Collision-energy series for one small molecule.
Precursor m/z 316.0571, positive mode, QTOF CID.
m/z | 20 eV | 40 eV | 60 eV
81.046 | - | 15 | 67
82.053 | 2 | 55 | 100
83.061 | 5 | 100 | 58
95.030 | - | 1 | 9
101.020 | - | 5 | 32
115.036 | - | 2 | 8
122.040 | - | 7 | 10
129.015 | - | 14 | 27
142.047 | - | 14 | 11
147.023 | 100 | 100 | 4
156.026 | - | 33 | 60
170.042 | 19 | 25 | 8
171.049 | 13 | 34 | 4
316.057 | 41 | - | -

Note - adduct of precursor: [M+H]+. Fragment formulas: 170.042 C8H6F2NO+, 156.026 C7H4F2NO+, 142.047 C7H6F2N+, 129.015 C6H3F2O+, 101.020 C5H3F2+, 83.061 C4H7N2+, 82.053 C4H6N2+. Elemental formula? C12H11F2N3O3S. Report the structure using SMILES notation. Cc1[nH]ncc1S(=O)(=O)N1CCOc2cc(F)c(F)cc21.
